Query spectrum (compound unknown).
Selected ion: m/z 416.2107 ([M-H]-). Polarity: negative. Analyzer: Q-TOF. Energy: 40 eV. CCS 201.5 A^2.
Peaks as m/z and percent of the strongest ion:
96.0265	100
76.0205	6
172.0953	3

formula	C21H28FN5O3
groups	amide, lactam, methoxy, pyridine, pyrazole, aryl fluoride
smiles	COCCn1cc(C2C(CNC(=O)c3ccncc3F)CC(=O)N2C(C)(C)C)cn1
